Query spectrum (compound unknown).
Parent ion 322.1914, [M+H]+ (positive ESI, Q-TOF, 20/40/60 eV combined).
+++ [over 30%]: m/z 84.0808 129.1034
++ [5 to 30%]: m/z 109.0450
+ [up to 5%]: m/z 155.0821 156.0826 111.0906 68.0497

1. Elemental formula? C17H24FN3O2
2. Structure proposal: CC(C)(CNC(=O)NC1CCCCNC1=O)c1ccc(F)cc1
3. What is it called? 3-[2-(4-fluorophenyl)-2-methylpropyl]-1-(2-oxoazepan-3-yl)urea
